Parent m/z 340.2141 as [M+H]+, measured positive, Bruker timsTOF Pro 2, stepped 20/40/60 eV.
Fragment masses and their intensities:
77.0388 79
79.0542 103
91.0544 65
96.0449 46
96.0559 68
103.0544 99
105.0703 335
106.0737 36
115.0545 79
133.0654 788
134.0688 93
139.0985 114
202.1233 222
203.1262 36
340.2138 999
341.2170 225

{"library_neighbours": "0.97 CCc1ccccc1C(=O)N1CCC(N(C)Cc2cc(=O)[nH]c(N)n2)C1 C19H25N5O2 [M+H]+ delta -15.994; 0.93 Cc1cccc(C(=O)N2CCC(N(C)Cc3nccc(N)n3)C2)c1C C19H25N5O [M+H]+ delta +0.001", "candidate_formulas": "C16H26FN5O2 (-0.7 ppm), C19H25N5O (+2.7 ppm), C15H33NO5S (-3.3 ppm); 21 CHNOPSFCl formulas within 10 ppm", "formula": "C19H25N5O", "fragments": "202.1233 C13H16NO+, 139.0985 C6H11N4+, 133.0654 C9H9O+, 105.0703 C8H9+, 79.0542 C6H7+", "groups": "amide, tertiary amine, benzene ring, pyrrolidine, pyrimidine", "smiles": "C(C)c1ccccc1C(=O)N1CCC(N(C)Cc2nccc(N)n2)C1"}
